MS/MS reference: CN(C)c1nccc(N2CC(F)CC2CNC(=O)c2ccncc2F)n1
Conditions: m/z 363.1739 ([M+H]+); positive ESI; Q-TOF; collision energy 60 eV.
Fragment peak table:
81.045   0.08; 95.061   0.27; 96.025   0.33; 106.066   0.09; 108.056   0.28; 122.072   1.00; 124.020   0.81 <C6H3FNO+>; 137.096   0.12; 139.099   0.13; 149.083   0.16 <C7H9N4+>; 151.098   0.15 <C7H11N4+>; 163.099   0.38; 164.106   0.32; 175.098   0.11 <C9H11N4+>; 177.114   0.10; 187.098   0.09 <C10H11N4+>; 189.114   0.41; 201.114   0.09; 203.130   0.46; 223.136   0.15
